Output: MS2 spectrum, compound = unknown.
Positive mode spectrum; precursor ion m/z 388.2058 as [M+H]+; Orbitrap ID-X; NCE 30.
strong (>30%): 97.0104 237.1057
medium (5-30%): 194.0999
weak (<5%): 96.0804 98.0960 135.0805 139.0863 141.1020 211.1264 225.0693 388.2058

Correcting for [M+H]+, the parent compound comes out at 388.2058 - 1.0073 = 387.1985 Da.
The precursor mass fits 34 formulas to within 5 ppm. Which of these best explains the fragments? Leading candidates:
C21H29N3O2S +1.2 ppm, 100%
C18H30FN3O3S -1.7 ppm, 100%
C11H27F2N9O2S +2.3 ppm, 93%
C16H30ClN7S +3.4 ppm, 96%
Tied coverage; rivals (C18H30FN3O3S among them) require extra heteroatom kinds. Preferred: C21H29N3O2S, +1.2 ppm, RDBE 9.
So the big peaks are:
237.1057 C12H17N2OS+, loss of C9H13NO
194.0999 C11H16NS+, loss of C10H14N2O2
141.1020 C7H13N2O+, loss of C14H17NOS
97.0104 C5H5S+, loss of C16H25N3O2
Everything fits COc1ccc(CCNC(=O)NCC2CCN(Cc3ccsc3)CC2)cc1, a C21H29N3O2S molecule.
What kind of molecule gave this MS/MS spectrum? Benzenoids > Phenol ethers > Anisoles
